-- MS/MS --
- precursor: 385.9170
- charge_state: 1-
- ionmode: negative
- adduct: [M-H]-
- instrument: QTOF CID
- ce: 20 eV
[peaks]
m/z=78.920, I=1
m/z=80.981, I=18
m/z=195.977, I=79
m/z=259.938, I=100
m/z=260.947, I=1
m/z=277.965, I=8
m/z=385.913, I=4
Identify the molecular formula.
C13H10BrNO4S2
Can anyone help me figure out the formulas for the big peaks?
259.938 C8H7BrNO2S-; 195.977 C8H7BrN-; 80.981 C4HS-
RDBE:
9
2D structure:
O=C(O)c1csc(S(=O)(=O)N2CCc3cc(Br)ccc32)c1
